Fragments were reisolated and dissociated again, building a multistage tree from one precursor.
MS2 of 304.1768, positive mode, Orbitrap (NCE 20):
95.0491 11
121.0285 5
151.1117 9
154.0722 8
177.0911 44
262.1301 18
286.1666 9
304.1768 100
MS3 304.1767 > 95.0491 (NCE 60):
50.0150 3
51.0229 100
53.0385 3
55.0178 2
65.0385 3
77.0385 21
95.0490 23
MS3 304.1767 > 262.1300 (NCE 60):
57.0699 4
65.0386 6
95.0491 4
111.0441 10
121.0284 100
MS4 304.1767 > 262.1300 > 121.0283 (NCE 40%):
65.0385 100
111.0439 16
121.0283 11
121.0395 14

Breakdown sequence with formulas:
C15H22N5O2+ -(C9H15N5O)-> C6H7O+
C15H22N5O2+ -(C3H6)-> C12H16N5O2+ -(C5H11N5)-> C7H5O2+
1. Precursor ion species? [M+H]+
2. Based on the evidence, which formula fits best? C15H21N5O2
3. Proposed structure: CCCCOc1ccc(C(=O)Nc2nnn(CCC)n2)cc1
